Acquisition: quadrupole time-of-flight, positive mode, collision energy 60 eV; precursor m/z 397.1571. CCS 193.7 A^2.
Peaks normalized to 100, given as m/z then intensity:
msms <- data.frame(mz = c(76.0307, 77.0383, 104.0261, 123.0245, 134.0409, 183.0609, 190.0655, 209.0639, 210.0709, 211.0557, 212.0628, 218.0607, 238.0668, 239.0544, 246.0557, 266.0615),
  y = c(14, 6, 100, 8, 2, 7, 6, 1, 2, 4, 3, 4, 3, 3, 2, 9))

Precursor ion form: [M+H]+
Which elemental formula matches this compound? C22H21FN2O4
Any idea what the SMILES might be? CCN(CC)C(=O)COC(=O)c1ccccc1-c1ncc(-c2ccccc2F)o1
